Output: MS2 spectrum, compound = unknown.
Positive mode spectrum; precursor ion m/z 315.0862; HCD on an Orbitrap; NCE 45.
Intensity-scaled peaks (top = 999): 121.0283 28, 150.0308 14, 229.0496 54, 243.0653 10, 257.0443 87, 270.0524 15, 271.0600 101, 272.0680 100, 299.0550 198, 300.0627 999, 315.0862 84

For [M+H]+ the neutral molecule weighs 315.0862 - 1.0073 = 314.0789.
5 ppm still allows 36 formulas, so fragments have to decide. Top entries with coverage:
C15H16F2O3S +0.3 ppm, 100%
C17H14O6 -0.4 ppm, 100%
C8H16FN4O6P -0.7 ppm, 98%
C9H16ClFN4O5 -1.3 ppm, 98%
C8H16F2N6OS2 -1.9 ppm, 94%
Candidate C17H14O6 preferred (-0.4 ppm, RDBE 11); candidates such as C15H16F2O3S achieve the same coverage only with more heteroatom kinds.
Peak-by-peak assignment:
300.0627 C16H12O6+, loss of a methyl radical (CH3)
299.0550 C16H11O6+, loss of CH4
272.0680 C15H12O5+, loss of C2H3O
271.0600 C15H11O5+, loss of C2H4O
257.0443 C14H9O5+, loss of C3H6O
Biosynthetic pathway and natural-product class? Shikimates and Phenylpropanoids / Flavonoids
Which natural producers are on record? Glycyrrhiza glabra, Chiliadenus iphionoides and 42 more
Compound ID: Kumatakenin; molecular formula C17H14O6; SMILES COc1cc(O)c2c(=O)c(OC)c(-c3ccc(O)cc3)oc2c1
